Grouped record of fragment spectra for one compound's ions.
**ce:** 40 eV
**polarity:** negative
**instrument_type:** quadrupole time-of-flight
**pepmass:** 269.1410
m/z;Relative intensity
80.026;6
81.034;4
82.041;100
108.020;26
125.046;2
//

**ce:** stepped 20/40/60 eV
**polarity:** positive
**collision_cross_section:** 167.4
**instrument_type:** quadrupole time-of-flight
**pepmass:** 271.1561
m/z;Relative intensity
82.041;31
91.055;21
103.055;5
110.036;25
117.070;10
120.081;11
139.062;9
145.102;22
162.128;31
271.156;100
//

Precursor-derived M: 270.1483 from 269.1410 as [M-H]-, 270.1488 from 271.1561 as [M+H]+.
1. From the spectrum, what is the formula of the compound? C15H18N4O
2. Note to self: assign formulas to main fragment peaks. from the [M+H]+ precursor, 162.128 C11H16N+, 145.102 C11H13+, 110.036 C4H4N3O+, 91.055 C7H7+, 82.041 C3H4N3+
3. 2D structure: CC1CC(c2ccccc2)CN1C(=O)Cc1nc[nH]n1
4. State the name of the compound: 1-(2-methyl-4-phenylpyrrolidin-1-yl)-2-(1H-1,2,4-triazol-3-yl)ethan-1-one
